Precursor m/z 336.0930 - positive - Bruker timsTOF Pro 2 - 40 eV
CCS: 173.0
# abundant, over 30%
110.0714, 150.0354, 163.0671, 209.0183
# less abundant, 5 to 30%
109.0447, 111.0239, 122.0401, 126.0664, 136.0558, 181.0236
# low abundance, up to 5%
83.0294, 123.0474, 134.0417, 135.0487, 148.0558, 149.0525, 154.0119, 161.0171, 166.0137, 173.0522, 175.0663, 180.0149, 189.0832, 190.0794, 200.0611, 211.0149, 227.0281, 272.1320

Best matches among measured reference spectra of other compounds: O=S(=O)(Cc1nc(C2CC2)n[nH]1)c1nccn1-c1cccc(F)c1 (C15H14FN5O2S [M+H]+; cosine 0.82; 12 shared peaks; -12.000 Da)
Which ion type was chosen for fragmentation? [M+H]+
Formula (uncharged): C14H14FN5O2S
Resolved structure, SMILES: CCc1nc(CS(=O)(=O)c2nccn2-c2cccc(F)c2)n[nH]1
